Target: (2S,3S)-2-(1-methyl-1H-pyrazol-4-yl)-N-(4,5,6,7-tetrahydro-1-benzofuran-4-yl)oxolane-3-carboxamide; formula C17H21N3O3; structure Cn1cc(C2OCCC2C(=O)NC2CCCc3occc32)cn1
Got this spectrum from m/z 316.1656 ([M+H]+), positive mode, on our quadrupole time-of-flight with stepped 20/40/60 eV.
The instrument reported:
{"ions": {"77.039": [11, "C6H5+"], "91.055": [12, "C7H7+"], "93.070": [8, "C7H9+"], "103.055": [13, "C8H7+"], "121.065": [100, "C8H9O+"], "135.092": [8, "C8H11N2+"], "153.103": [29, "C8H13N2O+"], "316.166": [76, "C17H22N3O3+"]}}
CCS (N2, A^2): 182.8
